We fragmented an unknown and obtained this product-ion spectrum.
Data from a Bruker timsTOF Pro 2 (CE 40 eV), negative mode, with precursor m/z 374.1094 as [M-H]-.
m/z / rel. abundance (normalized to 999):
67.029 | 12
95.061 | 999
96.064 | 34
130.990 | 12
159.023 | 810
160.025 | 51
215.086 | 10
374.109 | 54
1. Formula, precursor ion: C17H17FN5O2S-
2. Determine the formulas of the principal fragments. 159.023 C5H7N2O2S-; 95.061 C5H7N2-
3. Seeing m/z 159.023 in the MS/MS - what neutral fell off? C12H10FN3
4. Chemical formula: C17H18FN5O2S
5. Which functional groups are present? sulfonamide; benzene ring; pyrazole; aryl fluoride
6. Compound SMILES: CCn1cc(S(=O)(=O)Nc2c(-c3cccc(F)c3)n[nH]c2C2CC2)cn1
